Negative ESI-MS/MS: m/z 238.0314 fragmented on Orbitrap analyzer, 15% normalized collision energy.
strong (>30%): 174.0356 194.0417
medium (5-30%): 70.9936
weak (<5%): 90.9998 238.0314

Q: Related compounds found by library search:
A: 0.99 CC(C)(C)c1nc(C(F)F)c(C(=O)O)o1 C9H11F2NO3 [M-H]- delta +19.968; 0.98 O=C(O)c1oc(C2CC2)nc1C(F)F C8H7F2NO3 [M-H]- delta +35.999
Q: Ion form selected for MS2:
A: [M-H]-
Q: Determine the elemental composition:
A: C11H7F2NO3
Q: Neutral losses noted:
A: CO2 (carbon dioxide) to 194.0417
Q: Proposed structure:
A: O=C(O)c1oc(-c2ccccc2)nc1C(F)F
